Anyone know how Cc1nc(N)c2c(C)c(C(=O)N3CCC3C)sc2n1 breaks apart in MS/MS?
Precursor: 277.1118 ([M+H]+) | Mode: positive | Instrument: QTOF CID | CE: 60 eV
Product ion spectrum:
strong (>30%): 137.0179 178.0445 [C8H8N3S+]
medium (5-30%): 93.0455 110.0070 119.9910 161.0175 [C8H5N2S+] 163.0334 [C8H7N2S+] 165.0129 206.0392 [C9H8N3OS+]
weak (<5%): 82.9956 103.0301 105.0453 120.9986 134.0725 136.0224 146.0724
